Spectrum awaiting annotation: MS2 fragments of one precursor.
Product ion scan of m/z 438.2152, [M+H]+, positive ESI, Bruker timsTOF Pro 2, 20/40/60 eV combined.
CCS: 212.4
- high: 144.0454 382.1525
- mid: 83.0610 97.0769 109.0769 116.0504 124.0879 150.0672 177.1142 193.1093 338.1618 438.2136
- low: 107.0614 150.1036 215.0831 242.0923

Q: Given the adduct [M+H]+, what is the neutral mass? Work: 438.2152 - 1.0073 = 437.2079 Da.
121 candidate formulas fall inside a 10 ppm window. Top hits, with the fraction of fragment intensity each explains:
C21H32N3O5P -0.1 ppm, 53%
C20H28FN5O5 +1.1 ppm, 61%
C21H24FN9O -2.0 ppm, 59%
C23H27N5O4 +3.7 ppm, 91%
best_formula=C23H27N5O4 ppm_error=+3.7 rdbe=13
Interpreting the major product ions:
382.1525 C19H20N5O4+, loss of butene (C4H8)
338.1618 C18H20N5O2+, loss of C5H8O2 (Boc group as isobutene + CO2)
193.1093 C9H13N4O+, loss of C14H15NO3
177.1142 C9H13N4+, loss of C14H15NO4
144.0454 C9H6NO+, loss of C14H22N4O3
116.0504 C8H6N+, loss of C15H22N4O4
109.0769 C6H9N2+, loss of C17H19N3O4
97.0769 C5H9N2+, loss of C18H19N3O4
83.0610 C4H7N2+, loss of C19H21N3O4
The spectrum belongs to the C23H27N5O4 compound Cn1ccnc1C1CN(C(=O)OC(C)(C)C)CCN1C(=O)c1cc(-c2ccccc2)no1.
